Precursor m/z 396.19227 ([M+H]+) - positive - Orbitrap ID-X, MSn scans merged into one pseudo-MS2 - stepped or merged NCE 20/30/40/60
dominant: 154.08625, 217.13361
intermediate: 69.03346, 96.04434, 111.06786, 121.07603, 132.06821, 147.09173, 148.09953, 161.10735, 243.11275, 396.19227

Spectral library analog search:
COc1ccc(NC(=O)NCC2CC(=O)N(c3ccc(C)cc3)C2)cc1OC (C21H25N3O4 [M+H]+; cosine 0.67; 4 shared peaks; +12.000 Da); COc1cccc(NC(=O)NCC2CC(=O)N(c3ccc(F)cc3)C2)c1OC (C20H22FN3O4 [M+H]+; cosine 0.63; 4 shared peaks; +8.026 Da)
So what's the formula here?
C22H25N3O4
Which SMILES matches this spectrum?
COc1cc(NC(=O)Nc2ccc3c(c2)CCCN3C(=O)C2CC2)cc(OC)c1
